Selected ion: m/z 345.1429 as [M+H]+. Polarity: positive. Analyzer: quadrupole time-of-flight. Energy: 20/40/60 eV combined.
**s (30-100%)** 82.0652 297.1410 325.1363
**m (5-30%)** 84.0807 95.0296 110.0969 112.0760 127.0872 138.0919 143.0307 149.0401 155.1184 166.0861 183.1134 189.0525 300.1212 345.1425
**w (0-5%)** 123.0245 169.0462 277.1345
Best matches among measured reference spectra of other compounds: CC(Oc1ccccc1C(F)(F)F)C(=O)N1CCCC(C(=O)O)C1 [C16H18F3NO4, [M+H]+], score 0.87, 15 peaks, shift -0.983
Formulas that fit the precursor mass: C18H23ClF2O2 (+0.5 ppm), C16H19F3N2O3 (+2.5 ppm), C12H26FN2O4PS (+6.2 ppm), C9H16F4N8O2 (+6.9 ppm), C11H18ClFN10 (-9.4 ppm); 71 CHNOPSFCl formulas within 10 ppm
Formula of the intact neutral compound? C16H19F3N2O3
Which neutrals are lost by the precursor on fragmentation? FH (hydrogen fluoride) to 325.1363
Which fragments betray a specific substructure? 84.0807 = tetrahydropyridinium (piperidine type)
Identify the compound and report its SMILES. CC(Oc1ccccc1C(F)(F)F)C(=O)N1CCC(C(N)=O)CC1
